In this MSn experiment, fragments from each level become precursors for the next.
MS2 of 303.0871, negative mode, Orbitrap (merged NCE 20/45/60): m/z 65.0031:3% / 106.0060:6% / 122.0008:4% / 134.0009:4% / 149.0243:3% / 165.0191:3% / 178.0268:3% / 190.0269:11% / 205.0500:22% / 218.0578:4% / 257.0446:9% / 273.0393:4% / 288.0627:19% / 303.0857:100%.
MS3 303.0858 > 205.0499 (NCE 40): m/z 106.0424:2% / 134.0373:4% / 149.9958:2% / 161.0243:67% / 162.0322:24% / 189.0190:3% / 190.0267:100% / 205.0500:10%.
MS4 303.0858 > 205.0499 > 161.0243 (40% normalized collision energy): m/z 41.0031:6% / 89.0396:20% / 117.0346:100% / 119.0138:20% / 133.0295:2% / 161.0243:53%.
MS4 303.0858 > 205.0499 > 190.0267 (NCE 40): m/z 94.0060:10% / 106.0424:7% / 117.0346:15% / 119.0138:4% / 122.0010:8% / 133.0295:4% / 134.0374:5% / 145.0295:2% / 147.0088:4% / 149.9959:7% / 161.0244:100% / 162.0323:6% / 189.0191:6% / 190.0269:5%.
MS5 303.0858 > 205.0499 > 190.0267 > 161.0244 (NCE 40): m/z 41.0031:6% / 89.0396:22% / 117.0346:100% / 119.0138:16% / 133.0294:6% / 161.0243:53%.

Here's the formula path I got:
C16H15O6- -(C5H6O2)-> C11H9O4- -(C2H4O)-> C9H5O3-
C16H15O6- -(C5H6O2)-> C11H9O4- -(CH3)-> C10H6O4- -(CHO)-> C9H5O3-
Q: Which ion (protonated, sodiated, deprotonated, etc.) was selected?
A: [M-H]-
Q: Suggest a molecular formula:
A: C16H16O6
Q: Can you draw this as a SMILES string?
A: COC1=CC(=O)CC(C)C12Oc1cc(OC)cc(O)c1C2=O
Q: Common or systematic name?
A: 4-Hydroxy-2',6-dimethoxy-6'-methyl-3H,4'H-spiro[1-benzofuran-2,1'-cyclohex[2]ene]-3,4'-dione
